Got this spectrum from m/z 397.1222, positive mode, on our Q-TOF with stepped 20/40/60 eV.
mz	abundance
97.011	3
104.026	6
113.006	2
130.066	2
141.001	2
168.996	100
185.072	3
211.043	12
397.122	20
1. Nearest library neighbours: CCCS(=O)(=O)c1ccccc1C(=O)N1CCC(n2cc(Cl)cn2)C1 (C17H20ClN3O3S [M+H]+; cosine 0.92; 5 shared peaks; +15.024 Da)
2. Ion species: [M+H]+
3. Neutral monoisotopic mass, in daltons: 396.1144
4. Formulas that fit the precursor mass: C10H16F3N10O2P (+0.5 ppm), C21H20N2O4S (+1.4 ppm), C11H22Cl2N10S (+5.7 ppm), C14H20ClF3N6S (+9.7 ppm); 181 CHNOPSFCl formulas within 10 ppm
5. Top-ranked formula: C21H20N2O4S
6. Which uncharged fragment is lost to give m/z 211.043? C11H10N2O
7. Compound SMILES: CC(C)S(=O)(=O)c1ccccc1C(=O)Nc1ccc(Oc2ccccc2)cn1
8. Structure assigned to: N-(5-phenoxypyridin-2-yl)-2-(propane-2-sulfonyl)benzamide
